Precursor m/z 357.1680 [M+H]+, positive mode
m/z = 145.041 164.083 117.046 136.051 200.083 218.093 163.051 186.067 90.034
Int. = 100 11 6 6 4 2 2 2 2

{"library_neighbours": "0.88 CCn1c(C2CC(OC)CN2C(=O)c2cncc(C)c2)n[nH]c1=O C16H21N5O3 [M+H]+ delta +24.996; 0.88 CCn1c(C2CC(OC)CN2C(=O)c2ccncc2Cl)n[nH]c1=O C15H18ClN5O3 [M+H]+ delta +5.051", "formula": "C17H20N6O3", "precursor_ion": "C17H21N6O3+", "fragments": "200.083 C11H10N3O+; 164.083 C8H10N3O+; 145.041 C8H5N2O+; 136.051 C6H6N3O+; 117.046 C7H5N2+", "smiles": "CCn1c(C2CC(OC)CN2C(=O)c2cn3ccccc3n2)n[nH]c1=O", "instrument": "Bruker timsTOF Pro 2", "collision_energy": "40 eV"}
